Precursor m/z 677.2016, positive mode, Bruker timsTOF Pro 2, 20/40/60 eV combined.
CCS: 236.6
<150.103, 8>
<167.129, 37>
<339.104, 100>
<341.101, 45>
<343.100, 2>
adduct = [2M+H]+
neutral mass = 338.0968
formula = C15H19ClN4OS
precursor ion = C30H39Cl2N8O2S2+
fragments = 339.104 C15H20ClN4OS+; 167.129 C8H15N4+; 150.103 C8H12N3+
smiles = O=C(CCc1ccc(Cl)s1)NCc1nnc2n1CCCCC2
name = 3-(5-chlorothiophen-2-yl)-N-({5H,6H,7H,8H,9H-[1,2,4]triazolo[4,3-a]azepin-3-yl}methyl)propanamide
